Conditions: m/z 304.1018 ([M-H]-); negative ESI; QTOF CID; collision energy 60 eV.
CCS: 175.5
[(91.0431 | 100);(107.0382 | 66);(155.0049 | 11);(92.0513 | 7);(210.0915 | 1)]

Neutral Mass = 305.1086
Formula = C16H19NO3S
Name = 2-(4-{[(2-methylphenyl)methyl]amino}benzenesulfonyl)ethan-1-ol
Smiles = Cc1ccccc1CNc1ccc(S(=O)(=O)CCO)cc1
